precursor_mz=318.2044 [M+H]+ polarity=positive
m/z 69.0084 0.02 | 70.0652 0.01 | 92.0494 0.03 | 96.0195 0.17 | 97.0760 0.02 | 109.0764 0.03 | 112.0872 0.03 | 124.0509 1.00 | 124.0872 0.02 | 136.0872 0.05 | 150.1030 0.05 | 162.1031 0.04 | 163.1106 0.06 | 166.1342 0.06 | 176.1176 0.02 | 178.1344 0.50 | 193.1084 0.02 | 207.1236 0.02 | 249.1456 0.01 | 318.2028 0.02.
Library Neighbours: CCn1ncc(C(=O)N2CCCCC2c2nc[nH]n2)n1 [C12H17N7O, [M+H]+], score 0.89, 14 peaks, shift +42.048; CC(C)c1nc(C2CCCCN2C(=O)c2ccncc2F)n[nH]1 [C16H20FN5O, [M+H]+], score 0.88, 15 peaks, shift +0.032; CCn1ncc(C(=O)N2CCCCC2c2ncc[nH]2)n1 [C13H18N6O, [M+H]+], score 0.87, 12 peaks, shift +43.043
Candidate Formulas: C14H27F4NO2 (-2.1 ppm), C15H23N7O (+2.3 ppm), C14H28ClN5O (-3.5 ppm); 16 CHNOPSFCl formulas within 10 ppm
Formula: C15H23N7O
Precursor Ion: C15H24N7O+
Fragments: 178.1344 C10H16N3+; 124.0509 C5H6N3O+; 96.0195 C3H2N3O+
Smiles: O=C(c1cnn(CC)n1)N1CCCCC1c1n[nH]c(C(C)C)n1
Instrument: Bruker timsTOF Pro 2
Collision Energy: 40 eV
Ccs: 178.9
